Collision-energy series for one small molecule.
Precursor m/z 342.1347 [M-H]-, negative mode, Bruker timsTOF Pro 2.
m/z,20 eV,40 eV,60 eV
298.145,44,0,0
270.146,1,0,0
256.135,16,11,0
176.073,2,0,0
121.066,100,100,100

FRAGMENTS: 298.145 C18H20NO3-, 256.135 C16H18NO2-, 121.066 C8H9O-
FORMULA: C19H21NO5
SMILES: Cc1ccc(C)c(OC2CCN(C(=O)c3ccc(C(=O)O)o3)CC2)c1
